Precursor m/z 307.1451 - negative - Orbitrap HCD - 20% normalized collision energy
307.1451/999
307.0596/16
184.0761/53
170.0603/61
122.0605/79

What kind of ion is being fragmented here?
[M-H]-
Formula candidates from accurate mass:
C19H20N2O2 (-0.3 ppm), C10H22FN6O2P (-0.7 ppm), C14H20F4N2O (+3.9 ppm), C12H17FN8O (+4.7 ppm); 14 CHNOPSFCl formulas within 5 ppm
Elemental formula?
C19H20N2O2
Fragment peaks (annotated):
170.0603 C11H8NO-, 122.0605 C7H8NO-
Record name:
3-(1H-INDOL-4-YL)-N-(2-METHOXY-5-METHYLPHENYL)PROPANAMIDE
Canonical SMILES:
COc1ccc(C)cc1NC(=O)CCc1cccc2[nH]ccc12
